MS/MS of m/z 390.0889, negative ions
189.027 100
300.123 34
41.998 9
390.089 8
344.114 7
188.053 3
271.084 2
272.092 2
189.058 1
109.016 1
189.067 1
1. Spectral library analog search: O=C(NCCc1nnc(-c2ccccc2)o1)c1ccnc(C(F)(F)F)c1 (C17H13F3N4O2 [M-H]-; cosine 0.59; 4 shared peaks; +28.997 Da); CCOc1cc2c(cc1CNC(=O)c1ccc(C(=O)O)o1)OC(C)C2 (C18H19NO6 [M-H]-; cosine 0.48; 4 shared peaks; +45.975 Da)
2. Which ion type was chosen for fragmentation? [M-H]-
3. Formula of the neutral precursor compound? C19H16F3N3OS
4. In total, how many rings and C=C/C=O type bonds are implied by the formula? 12
5. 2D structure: Cc1sc(CCNC(=O)c2ccc(C(F)(F)F)nc2)nc1-c1ccccc1
6. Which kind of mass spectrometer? Orbitrap ID-X
7. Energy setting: NCE 20%
